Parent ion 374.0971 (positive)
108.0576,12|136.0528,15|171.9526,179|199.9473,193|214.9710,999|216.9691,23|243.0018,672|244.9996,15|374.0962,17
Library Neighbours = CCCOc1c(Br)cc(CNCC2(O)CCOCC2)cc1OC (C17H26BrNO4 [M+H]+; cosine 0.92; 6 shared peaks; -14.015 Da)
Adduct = [M+H]+
Formula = C16H24BrNO4
Fragments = 243.0018 C10H12BrO2+; 214.9710 C8H8BrO2+; 199.9473 C7H5BrO2+
Name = 4-({[(3-bromo-4-ethoxy-5-methoxyphenyl)methyl]amino}methyl)oxan-4-ol
Smiles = CCOc1c(Br)cc(CNCC2(O)CCOCC2)cc1OC
Instrument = Bruker timsTOF Pro 2
Collision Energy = stepped 20/40/60 eV
Ccs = 184.3
